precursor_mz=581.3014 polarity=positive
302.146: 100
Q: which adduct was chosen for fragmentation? [2M+Na]+. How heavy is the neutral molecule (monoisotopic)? 279.1558. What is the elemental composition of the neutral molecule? C12H20F3N3O. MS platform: Bruker timsTOF Pro 2. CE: 20/40/60 eV combined. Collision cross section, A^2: 246.3.
